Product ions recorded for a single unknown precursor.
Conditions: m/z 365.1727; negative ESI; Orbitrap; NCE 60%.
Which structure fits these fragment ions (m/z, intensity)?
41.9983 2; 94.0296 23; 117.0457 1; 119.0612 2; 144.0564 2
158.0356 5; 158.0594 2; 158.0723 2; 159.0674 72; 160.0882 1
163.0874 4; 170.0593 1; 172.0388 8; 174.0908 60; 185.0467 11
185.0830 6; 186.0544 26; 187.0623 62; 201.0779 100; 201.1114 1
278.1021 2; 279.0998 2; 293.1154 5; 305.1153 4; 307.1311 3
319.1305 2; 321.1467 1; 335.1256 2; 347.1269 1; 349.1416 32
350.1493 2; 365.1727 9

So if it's [M-H]-, the molecule itself is 365.1727 + 1.0073 = 366.1800 Da.
Formula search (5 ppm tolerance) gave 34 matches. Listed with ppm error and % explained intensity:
C15H27FN2O7 -0.7 ppm, 65%
C14H23ClN10 +1.1 ppm, 84%
C19H22N6O2 -1.2 ppm, 99%
C10H24FN10O2P -1.5 ppm, 81%
C16H23FN6O3 -4.3 ppm, 95%
Record: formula C19H22N6O2; mass accuracy -1.2 ppm; RDBE 12; chosen by fragment support.
Main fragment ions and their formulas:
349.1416 C18H17N6O2-, loss of CH4
201.0779 C10H9N4O-, loss of C9H12N2O
187.0623 C9H7N4O-, loss of C10H14N2O
186.0544 C9H6N4O-, loss of C10H15N2O
185.0467 C9H5N4O-, loss of C10H16N2O
174.0908 C9H10N4-, loss of C10H11N2O2
159.0674 C8H7N4-, loss of C11H14N2O2
Product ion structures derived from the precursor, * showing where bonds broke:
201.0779 *C(=O)Nc1ccc2nc(N(C)C)[nH]c2c1
174.0908 *Nc1ccc2nc(N(C)C)[nH]c2c1
Formula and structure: C19H22N6O2; C1COCCN1c1cncc(C(=O)Nc2ccc3nc(N(C)C)[nH]c3c2)c1
